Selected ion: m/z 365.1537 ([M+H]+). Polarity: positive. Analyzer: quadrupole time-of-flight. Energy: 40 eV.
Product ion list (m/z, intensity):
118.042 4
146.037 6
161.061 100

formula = C18H24N2O4S
smiles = COc1ccc2oc(CN3CCCN(S(=O)(=O)C4CC4)CC3)cc2c1
